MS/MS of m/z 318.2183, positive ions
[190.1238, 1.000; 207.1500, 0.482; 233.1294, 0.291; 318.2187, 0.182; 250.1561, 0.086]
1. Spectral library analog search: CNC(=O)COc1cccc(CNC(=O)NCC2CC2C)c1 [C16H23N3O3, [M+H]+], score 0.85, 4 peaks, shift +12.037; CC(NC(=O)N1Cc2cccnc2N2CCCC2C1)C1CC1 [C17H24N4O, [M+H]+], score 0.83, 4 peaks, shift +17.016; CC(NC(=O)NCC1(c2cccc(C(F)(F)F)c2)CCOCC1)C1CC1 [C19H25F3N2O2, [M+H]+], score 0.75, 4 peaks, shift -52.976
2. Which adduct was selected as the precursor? [M+H]+
3. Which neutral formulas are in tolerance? C18H27N3O2 (+2.2 ppm), C17H32ClNO2 (-3.6 ppm), C16H26F3N3 (+9.9 ppm); 13 CHNOPSFCl formulas within 10 ppm
4. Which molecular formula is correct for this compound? C18H27N3O2
5. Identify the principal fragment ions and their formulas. 250.1561 C13H20N3O2+; 233.1294 C13H17N2O2+; 207.1500 C12H19N2O+; 190.1238 C12H16NO+
6. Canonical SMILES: C=CC(C)(C)NC(=O)NC1CCCN(c2cccc(OC)c2)C1
7. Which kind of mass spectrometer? Bruker timsTOF Pro 2
8. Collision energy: 20 eV
9. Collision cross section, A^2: 186.7
